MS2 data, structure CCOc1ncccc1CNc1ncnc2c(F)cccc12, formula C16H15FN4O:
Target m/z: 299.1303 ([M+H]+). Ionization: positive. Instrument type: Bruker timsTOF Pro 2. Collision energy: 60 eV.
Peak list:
m/z	abundance	label
65.0391	3
78.0341	18	C5H4N+
80.0498	100	C5H6N+
92.0499	20	C6H6N+
108.0447	49	C6H6NO+
147.0357	2	C8H4FN2+
Ion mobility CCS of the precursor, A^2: 167.4
